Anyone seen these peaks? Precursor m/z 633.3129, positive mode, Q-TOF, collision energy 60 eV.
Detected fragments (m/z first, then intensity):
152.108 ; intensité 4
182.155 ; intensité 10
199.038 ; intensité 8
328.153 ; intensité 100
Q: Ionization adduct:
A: [2M+Na]+
Q: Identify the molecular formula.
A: C17H23NO4
Q: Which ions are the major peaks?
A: 199.038 C10H8NaO3+; 152.108 C9H14NO+
Q: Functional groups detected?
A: carboxylic acid, amide, methoxy, benzene ring
Q: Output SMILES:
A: COC1CCCCC1NC(=O)CCc1ccccc1C(=O)O
